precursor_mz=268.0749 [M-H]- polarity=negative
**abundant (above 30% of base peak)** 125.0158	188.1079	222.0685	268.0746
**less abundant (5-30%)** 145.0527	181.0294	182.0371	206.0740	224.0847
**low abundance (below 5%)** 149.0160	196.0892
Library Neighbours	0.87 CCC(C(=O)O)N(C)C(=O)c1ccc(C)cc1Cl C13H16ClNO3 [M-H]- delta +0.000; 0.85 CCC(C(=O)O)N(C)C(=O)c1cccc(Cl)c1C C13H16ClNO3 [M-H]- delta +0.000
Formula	C13H16ClNO3
Precursor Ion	C13H15ClNO3-
Fragments	224.0847 C12H15ClNO-; 222.0685 C12H13ClNO-; 188.1079 C12H14NO-; 182.0371 C9H9ClNO-; 125.0158 C7H6Cl-
Rdbe	6
Smiles	c1c(C(=O)N(CCC)CC(=O)O)ccc(Cl)c1C
Name	2-[1-(4-chloro-3-methylphenyl)-N-propylformamido]acetic acid
Instrument	Bruker timsTOF Pro 2
Collision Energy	20/40/60 eV combined
Ccs	233.8
